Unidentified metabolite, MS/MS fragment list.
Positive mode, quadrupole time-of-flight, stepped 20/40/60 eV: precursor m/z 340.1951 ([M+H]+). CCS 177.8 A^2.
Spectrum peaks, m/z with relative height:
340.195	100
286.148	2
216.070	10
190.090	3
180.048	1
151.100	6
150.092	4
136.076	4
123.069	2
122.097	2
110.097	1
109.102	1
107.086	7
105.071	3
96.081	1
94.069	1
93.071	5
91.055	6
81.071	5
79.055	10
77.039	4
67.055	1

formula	C18H29NO3S
smiles	O=C(C(C1CCC1)C1CCC1)N1CCCC2(CCS(=O)(=O)C2)C1
